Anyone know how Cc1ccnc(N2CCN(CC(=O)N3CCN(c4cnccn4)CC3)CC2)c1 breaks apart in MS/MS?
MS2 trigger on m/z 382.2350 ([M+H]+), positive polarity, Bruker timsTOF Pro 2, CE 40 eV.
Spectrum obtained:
82.0659 3 C5H8N+
92.0502 5 C6H6N+
109.0766 7 C6H9N2+
133.0767 4 C8H9N2+
135.0922 100 C8H11N2+
159.0921 2 C10H11N2+
161.1077 38 C10H13N2+
190.1344 26 C11H16N3+
CCS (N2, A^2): 195.3
